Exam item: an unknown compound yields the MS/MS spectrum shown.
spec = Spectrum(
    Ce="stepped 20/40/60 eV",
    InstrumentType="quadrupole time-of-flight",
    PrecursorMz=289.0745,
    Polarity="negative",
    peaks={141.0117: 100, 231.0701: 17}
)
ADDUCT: [M-H]-
FORMULA: C15H15ClN2O2
SMILES: Cc1cc(Cl)ccc1OCC(=O)NCc1cccnc1
